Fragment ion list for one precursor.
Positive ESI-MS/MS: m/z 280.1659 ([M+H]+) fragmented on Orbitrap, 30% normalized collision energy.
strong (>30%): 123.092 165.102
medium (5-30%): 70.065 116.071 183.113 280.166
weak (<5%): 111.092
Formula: C14H21N3O3
Smiles: Cc1nn(C)c(C)c1CCC(=O)N1CCCC1C(=O)O
